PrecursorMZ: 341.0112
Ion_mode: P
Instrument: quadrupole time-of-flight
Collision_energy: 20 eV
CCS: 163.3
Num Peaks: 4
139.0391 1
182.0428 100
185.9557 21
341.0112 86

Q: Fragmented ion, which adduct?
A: [M+H]+
Q: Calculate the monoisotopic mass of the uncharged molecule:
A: 340.0034
Q: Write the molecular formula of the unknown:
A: C11H12BrF3N2O2
Q: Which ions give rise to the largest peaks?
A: 182.0428 C6H7F3NO2+
Q: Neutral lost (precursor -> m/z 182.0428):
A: C5H6BrN
Q: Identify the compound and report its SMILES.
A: O=C(c1cc(Br)cn1C)N1CCC(O)(C(F)(F)F)C1
Q: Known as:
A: 1-(4-bromo-1-methyl-1H-pyrrole-2-carbonyl)-3-(trifluoromethyl)pyrrolidin-3-ol
